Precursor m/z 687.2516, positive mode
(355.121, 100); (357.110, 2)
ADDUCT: [2M+Na]+
NEUTRAL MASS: 332.1307
FORMULA: C16H20N4O2S
RDBE: 9
INSTRUMENT: Bruker timsTOF Pro 2
COLLISION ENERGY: 20 eV
CCS: 252.1
